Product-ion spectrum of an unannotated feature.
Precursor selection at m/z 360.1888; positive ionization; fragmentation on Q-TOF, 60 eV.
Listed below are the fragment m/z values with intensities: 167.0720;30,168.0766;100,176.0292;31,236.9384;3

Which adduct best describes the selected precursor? [M+Na]+
Neutral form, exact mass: 337.2002
Any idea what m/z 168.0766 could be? C7H10N3O2+
Determine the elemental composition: C17H27N3O4
Index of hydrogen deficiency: 6
Functional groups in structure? amide, alcohol, pyrazole
Please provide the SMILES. CC1Cc2c(C(=O)NC3(CCO)CCOCC3)nn(C)c2C(C)O1
Which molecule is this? rac-(5R,7S)-N-[4-(2-hydroxyethyl)oxan-4-yl]-1,5,7-trimethyl-1H,4H,5H,7H-pyrano[3,4-c]pyrazole-3-carboxamide
